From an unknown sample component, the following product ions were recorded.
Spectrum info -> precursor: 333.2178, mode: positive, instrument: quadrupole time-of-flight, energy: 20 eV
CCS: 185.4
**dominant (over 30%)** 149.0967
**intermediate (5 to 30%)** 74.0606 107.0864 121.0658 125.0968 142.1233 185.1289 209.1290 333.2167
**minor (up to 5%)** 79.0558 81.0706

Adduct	[M+H]+
Formula	C19H28N2O3
Groups	urea; benzene ring
Smiles	CCOc1ccc(C(C)NC(=O)NC2CCOC(C3CC3)C2)cc1
